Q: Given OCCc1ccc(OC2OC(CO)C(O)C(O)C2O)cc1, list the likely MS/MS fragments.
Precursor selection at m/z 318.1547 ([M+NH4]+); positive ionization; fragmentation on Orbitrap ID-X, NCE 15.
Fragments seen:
HIGH (over 30%): 85.0281 [C4H5O2+], 121.0646 [C8H9O+], 145.0495 [C6H9O4+], 180.0869, 205.0863 [C12H13O3+], 318.1558
MID (5 to 30%): 97.0283 [C5H5O2+], 127.0388 [C6H7O3+], 156.1020, 163.0601 [C6H11O5+], 187.0755 [C12H11O2+], 229.0864 [C14H13O3+], 247.0970 [C14H15O4+], 265.1074 [C14H17O5+]
